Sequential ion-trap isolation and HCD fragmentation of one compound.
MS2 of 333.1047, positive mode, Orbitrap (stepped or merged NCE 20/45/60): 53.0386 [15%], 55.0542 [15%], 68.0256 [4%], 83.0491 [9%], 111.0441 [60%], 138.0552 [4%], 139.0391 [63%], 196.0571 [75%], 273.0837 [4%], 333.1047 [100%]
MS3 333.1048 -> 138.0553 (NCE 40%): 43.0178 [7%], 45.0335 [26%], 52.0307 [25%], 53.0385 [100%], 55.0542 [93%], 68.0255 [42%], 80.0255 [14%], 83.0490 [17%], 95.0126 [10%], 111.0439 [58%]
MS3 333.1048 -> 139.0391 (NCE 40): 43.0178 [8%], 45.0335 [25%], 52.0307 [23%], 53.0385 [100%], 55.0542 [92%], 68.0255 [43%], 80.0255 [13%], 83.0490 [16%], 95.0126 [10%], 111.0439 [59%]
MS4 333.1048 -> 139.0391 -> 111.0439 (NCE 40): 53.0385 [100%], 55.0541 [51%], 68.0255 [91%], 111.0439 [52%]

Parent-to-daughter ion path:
C17H15F2N2O3+ -(C10H7F2NO)-> C7H8NO2+
C17H15F2N2O3+ -(C10H8F2N2)-> C7H7O3+ -(CO)-> C6H7O2+
1. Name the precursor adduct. [M+H]+
2. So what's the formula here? C17H14F2N2O3
3. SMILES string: c12nc(C)cc(NC(=O)c3ccc(COC)o3)c1cc(F)cc2F
